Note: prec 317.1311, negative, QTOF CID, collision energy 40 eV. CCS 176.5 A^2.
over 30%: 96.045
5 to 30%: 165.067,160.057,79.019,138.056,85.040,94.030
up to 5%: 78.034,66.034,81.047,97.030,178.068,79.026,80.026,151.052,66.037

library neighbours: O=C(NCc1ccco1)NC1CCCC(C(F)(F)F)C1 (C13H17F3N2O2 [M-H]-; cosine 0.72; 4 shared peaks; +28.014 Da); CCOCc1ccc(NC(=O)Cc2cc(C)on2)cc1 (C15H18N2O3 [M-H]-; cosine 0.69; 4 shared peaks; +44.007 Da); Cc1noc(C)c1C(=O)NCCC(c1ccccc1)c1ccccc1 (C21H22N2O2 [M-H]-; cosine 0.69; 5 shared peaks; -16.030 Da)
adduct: [M-H]-
formula: C17H19FN2O3
fragments: 165.067 C8H9N2O2-; 160.057 C10H7FN-; 138.056 C7H8NO2-; 96.045 C5H6NO-; 94.030 C5H4NO-; 85.040 C3H5N2O-; 79.019 C5H3O-; 78.034 C5H4N-
smiles: O=C(CN1CC(O)CC1c1cccc(F)c1)NCc1ccco1
